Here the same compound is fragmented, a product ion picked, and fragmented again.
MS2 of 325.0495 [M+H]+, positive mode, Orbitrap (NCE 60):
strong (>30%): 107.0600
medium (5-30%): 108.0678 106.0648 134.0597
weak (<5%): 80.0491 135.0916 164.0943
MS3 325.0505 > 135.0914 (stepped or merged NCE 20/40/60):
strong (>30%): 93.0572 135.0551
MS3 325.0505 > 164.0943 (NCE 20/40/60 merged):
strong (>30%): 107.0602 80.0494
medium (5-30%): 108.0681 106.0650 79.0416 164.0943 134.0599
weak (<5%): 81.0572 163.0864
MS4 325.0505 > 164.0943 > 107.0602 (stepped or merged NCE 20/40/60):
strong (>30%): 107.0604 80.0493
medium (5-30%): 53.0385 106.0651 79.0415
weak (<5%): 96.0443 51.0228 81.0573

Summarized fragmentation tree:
C15H15Cl2N2O2+ -(C7H4Cl2O2)-> C8H11N2+
C15H15Cl2N2O2+ -(C6H3Cl2O)-> C9H12N2O+ -(C3H5O)-> C6H7N2+
Formula	C15H14Cl2N2O2
Smiles	CC(Oc1ccc(Cl)cc1Cl)C(=O)NCc1ccncc1
